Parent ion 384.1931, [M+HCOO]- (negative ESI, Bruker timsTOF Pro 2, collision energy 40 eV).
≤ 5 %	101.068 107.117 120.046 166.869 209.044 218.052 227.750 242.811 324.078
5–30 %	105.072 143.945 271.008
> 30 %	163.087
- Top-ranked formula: C20H25N3O2
- SMILES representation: CCc1ccc(C(C)NC(=O)N(C)Cc2cccc(C(N)=O)c2)cc1
